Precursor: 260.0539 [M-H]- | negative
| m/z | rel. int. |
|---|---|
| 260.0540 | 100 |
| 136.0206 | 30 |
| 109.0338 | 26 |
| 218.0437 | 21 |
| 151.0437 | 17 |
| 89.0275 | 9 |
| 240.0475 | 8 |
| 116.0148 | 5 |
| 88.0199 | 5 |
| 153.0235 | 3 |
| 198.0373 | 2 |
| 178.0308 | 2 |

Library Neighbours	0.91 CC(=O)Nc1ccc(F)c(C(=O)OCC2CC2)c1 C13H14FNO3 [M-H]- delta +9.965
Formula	C11H10F3NO3
Smiles	CC(=O)Nc1ccc(F)c(C(=O)OCC(F)F)c1
Instrument	Bruker timsTOF Pro 2
Collision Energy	stepped 20/40/60 eV
Ccs	154.2
